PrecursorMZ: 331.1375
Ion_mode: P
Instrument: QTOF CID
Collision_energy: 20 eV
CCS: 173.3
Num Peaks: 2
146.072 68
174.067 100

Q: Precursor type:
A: [M+H]+
Q: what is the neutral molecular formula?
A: C17H16F2N4O
Q: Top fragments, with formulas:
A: 174.067 C9H8N3O+
Q: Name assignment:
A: 2-[(5-cyanopyridin-2-yl)(methyl)amino]-N-[2-(3,5-difluorophenyl)ethyl]acetamide
Q: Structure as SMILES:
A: CN(CC(=O)NCCc1cc(F)cc(F)c1)c1ccc(C#N)cn1
